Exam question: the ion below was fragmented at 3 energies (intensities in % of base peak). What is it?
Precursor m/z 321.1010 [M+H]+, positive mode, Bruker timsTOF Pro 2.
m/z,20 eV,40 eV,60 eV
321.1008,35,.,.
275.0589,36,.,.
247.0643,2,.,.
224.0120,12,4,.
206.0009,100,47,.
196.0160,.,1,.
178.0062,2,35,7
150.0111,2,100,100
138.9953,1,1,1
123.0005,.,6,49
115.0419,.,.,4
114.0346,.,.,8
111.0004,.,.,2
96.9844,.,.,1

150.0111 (C8H5ClN+) becomes the base peak at high energy, while 206.0009 (C10H5ClNO2+) holds that role at low energy.
FRAGMENTS: 275.0589 C14H12ClN2O2+; 206.0009 C10H5ClNO2+; 178.0062 C9H5ClNO+; 150.0111 C8H5ClN+
FORMULA: C16H17ClN2O3
SMILES: CCOC1(C)CN(C(=O)c2coc(-c3ccccc3Cl)n2)C1
